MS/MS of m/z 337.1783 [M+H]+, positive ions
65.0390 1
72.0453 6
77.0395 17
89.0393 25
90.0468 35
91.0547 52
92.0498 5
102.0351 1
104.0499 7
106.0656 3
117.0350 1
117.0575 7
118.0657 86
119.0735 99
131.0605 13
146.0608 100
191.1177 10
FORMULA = C18H20N6O
DIAGNOSTIC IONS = 91.0547 = benzyl/tropylium; 77.0395 = phenyl
GROUPS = amide, aniline nitrogen, benzene ring
SMILES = CN(C)C(=O)Cc1ccc(NCc2nnnn2-c2ccccc2)cc1
INSTRUMENT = Bruker timsTOF Pro 2
COLLISION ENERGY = 60 eV
CCS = 183.1
